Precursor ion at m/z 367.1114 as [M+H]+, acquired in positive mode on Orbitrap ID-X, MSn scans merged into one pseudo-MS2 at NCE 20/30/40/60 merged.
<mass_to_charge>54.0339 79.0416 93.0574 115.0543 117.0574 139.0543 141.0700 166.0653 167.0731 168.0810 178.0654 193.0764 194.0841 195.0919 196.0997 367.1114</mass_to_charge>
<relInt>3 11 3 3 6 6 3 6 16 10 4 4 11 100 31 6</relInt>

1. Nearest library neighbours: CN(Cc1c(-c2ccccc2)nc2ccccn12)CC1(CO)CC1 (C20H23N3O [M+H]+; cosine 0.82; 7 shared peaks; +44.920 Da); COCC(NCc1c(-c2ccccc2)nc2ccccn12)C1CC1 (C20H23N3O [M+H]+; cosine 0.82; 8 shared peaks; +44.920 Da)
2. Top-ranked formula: C20H18N2O3S
3. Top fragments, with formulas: 195.0919 C13H11N2+; 193.0764 C13H9N2+; 178.0654 C13H8N+; 117.0574 C8H7N+; 79.0416 C5H5N+
4. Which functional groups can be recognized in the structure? methoxy; aniline nitrogen; sulfonamide; benzene ring; pyridine
5. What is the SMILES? COc1ccc(S(=O)(=O)Nc2ccccc2C=Cc2ccncc2)cc1
